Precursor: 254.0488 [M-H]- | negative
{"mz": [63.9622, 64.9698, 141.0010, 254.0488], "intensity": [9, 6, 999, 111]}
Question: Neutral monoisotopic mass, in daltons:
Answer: 255.0565
Question: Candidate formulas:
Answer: C11H13NO4S (-1.8 ppm), C8H11F2NO6 (+2.5 ppm), C9H7F2N5O2 (-2.8 ppm), C12H14FNS2 (+3.6 ppm); 9 CHNOPSFCl formulas within 5 ppm
Question: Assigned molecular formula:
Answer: C11H13NO4S
Question: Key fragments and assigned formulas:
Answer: 141.0010 C6H5O2S-
Question: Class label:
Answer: Organic acids and derivatives / Carboxylic acids and derivatives
Question: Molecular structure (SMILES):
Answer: O=C(O)C1CCCN1S(=O)(=O)c1ccccc1
Question: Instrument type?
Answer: Orbitrap ID-X
Question: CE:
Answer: NCE 20%
